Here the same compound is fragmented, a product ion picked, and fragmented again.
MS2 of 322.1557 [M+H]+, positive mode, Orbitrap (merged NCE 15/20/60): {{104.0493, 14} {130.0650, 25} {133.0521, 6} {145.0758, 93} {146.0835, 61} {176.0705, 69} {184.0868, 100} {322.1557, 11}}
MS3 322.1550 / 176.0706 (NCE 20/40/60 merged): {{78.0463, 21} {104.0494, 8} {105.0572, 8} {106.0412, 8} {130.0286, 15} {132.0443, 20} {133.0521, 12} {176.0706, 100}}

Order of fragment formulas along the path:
C19H20N3O2+, minus C9H10N2 gives C10H10NO2+
{"formula": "C19H19N3O2", "smiles": "N1=C(c2ccccc2)CCN1C(C#N)c1ccc(OC)c(OC)c1"}
